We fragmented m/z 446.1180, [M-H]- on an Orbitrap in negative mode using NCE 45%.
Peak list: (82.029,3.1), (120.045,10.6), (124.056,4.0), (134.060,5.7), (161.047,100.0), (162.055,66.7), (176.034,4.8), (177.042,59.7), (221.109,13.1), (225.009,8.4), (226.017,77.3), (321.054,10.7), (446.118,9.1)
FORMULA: C21H22FN3O5S
GROUPS: amide; lactam; sulfonamide; benzene ring; pyrrolidine; aryl fluoride
SMILES: Cc1ccc(NC(=O)C2CCCN2S(=O)(=O)c2cc3c(cc2C)NC(=O)CO3)cc1F
